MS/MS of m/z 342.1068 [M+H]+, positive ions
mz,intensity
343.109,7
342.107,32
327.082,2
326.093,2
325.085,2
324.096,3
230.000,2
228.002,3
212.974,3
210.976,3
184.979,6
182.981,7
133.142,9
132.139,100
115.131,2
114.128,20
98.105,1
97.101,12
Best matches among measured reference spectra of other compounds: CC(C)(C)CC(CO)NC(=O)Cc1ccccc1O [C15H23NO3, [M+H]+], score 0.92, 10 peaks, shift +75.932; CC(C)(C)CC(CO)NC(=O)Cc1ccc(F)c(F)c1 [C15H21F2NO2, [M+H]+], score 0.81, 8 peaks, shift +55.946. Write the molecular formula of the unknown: C16H24BrNO2. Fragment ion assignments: 132.139 C7H18NO+; 114.128 C7H16N+; 97.101 C7H13+. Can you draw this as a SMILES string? CC(C)(C)CC(CO)NC(=O)CCc1ccccc1Br. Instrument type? Bruker timsTOF Pro 2. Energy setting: 20 eV. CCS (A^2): 167.8.
